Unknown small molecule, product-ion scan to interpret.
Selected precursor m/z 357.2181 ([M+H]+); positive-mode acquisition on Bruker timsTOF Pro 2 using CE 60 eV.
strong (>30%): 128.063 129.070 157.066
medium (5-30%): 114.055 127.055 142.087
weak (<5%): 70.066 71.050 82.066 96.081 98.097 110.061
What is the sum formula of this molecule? C21H28N2O3
Functional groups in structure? methoxy, urea, benzene ring, piperidine
Assigned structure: COC1CCN(C(=O)NCc2c(OC(C)C)ccc3ccccc23)CC1
